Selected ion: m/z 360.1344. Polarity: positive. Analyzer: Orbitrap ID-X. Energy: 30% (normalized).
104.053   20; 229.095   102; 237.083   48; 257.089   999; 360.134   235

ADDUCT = [M+H]+
NEUTRAL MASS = 359.1279
FORMULA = C16H20F3N3OS
FRAGMENTS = 257.089 C12H12F3N2O+; 237.083 C12H11F2N2O+; 229.095 C11H12F3N2+
RDBE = 7
SMILES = C1CCN(c2ncccc2C(F)(F)F)CC1C(=O)N1CCSCC1
